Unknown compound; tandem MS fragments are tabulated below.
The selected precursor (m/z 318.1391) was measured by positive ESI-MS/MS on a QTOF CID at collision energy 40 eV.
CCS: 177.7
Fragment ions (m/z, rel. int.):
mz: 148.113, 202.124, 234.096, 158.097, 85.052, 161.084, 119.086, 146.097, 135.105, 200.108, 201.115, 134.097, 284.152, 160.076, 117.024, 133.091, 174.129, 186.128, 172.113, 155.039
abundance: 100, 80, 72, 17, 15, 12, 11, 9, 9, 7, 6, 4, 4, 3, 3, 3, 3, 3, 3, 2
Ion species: [M+H]+
What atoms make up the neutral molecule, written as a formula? C15H19N5OS
Propose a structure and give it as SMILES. Cc1cc(C)c(N2CCC(Sc3nnc(N)[nH]3)C2=O)c(C)c1
Which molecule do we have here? 3-[(5-amino-4H-1,2,4-triazol-3-yl)sulfanyl]-1-(2,4,6-trimethylphenyl)pyrrolidin-2-one
